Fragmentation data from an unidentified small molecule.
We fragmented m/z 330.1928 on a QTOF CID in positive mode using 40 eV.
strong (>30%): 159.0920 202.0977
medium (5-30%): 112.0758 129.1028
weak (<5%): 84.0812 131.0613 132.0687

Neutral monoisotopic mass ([M+H]+): 330.1928 - 1.0073 = 329.1855 Da
The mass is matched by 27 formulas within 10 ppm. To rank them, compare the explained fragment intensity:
C17H23N5O2 +1.1 ppm, 100%
C15H22F3N5 +8.5 ppm, 100%
C12H21F2N9 -9.9 ppm, 100%
C12H24ClN9 +3.7 ppm, 71%
C9H27N7O4S +3.0 ppm, 63%
Fragment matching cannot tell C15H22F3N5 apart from C17H23N5O2; the correct formula is C17H23N5O2 (+1.1 ppm, RDBE 9).
Reading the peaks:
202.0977 C11H12N3O+, loss of C6H12N2O
159.0920 C10H11N2+, loss of C7H13N3O2
131.0613 C8H7N2+, loss of C9H17N3O2
129.1028 C6H13N2O+, loss of C11H11N3O
112.0758 C6H10NO+, loss of C11H14N4O
Taken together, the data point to NC(=O)C1CCN(C(=O)NCCCc2nc3ccccc3[nH]2)CC1 (C17H23N5O2).
Caveat: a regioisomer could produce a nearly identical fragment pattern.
